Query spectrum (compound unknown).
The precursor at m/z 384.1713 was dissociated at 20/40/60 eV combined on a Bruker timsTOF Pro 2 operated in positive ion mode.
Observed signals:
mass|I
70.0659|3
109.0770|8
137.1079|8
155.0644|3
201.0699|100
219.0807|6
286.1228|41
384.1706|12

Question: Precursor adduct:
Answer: [M+H]+
Question: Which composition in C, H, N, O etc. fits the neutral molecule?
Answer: C16H25N5O4S
Question: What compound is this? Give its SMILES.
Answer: CCc1noc(C2CC(O)CN2S(=O)(=O)c2c(CC)nn(C)c2CC)n1
